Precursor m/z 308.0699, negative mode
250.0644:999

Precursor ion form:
[M-H]-
Monoisotopic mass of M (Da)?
309.0768
From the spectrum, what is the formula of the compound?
C15H16ClNO4
Which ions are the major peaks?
250.0644 C13H13ClNO2-
Molecular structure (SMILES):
C(=O)(CC1C=CCC1)Nc1ccc(OCC(=O)O)c(Cl)c1
Instrument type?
Bruker timsTOF Pro 2
Which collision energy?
20 eV
CCS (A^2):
179.2
